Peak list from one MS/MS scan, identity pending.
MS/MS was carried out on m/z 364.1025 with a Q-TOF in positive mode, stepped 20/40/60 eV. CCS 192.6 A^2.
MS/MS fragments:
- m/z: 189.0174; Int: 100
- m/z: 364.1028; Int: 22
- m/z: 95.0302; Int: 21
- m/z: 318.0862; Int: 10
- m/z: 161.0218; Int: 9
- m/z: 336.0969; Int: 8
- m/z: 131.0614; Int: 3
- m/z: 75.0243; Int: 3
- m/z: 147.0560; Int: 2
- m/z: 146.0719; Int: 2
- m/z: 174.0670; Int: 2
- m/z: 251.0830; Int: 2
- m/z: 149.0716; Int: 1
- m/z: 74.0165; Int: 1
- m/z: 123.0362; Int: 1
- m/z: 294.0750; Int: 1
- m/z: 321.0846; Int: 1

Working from [M+H]+: M = 364.1025 - 1.0073 = 363.0952 Da.
Formula: C16H12F3N5O2, +2.5 ppm, RDBE 12 (one of 109 candidates at 10 ppm).
Proposed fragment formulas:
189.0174 C8H4F3O2+, loss of C8H9N5
161.0218 C7H4F3O+, loss of C9H9N5O
Fragment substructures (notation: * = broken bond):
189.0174 *C(=O)c1ccc(OC(F)(F)F)cc1
161.0218 *c1ccc(OC(F)(F)F)cc1
Match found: C16H12F3N5O2 / Cc1ccc(-n2cnnn2)cc1NC(=O)c1ccc(OC(F)(F)F)cc1
